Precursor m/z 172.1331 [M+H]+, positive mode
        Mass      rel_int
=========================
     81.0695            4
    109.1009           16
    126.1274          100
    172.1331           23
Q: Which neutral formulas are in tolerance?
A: C9H17NO2 (-0.6 ppm)
Q: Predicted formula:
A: C9H17NO2
Q: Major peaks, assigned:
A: 126.1274 C8H16N+, 109.1009 C8H13+, 81.0695 C6H9+
Q: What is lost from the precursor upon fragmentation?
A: CH2O2 (formic acid (or H2O + CO)) to 126.1274
Q: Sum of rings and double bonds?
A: 2
Q: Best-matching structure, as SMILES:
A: CC(N)(C(=O)O)C1CCCCC1
Q: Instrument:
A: Orbitrap ID-X
Q: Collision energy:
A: 20% (normalized)
